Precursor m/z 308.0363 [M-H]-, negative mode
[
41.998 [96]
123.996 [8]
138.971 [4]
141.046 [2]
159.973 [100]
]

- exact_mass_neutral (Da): 309.0436
- Which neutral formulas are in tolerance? C14H13Cl2N3O (0.0 ppm), C10H16NO6PS (-0.1 ppm), C10H8FN7O2S (-2.7 ppm); 37 CHNOPSFCl formulas within 5 ppm
- Which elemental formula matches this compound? C14H13Cl2N3O
- Calculated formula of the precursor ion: C14H12Cl2N3O-
- Assign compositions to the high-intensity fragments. 159.973 C6H4Cl2N-, 123.996 C6H3ClN-, 41.998 CNO-
- Peaks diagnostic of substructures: 41.998 = cyanate
- Note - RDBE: 9
- Elucidated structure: O=C(NCCc1ccncc1)Nc1ccc(Cl)c(Cl)c1
- Which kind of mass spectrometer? Orbitrap ID-X
- Collision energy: NCE 60%
